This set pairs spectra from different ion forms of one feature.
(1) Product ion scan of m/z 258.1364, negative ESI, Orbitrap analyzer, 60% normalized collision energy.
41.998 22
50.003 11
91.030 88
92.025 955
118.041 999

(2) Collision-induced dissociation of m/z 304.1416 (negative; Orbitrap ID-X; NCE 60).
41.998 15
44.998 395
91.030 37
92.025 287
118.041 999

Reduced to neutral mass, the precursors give 259.1437 from 258.1364 as [M-H]-, 259.1434 from 304.1416 as [M+HCOO]-.
Which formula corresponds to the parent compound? C13H17N5O. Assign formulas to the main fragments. from the [M-H]- precursor, 118.041 C6H4N3-. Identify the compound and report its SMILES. n12ccnc1ncc(C(=O)NC1CCCNC1C)c2.
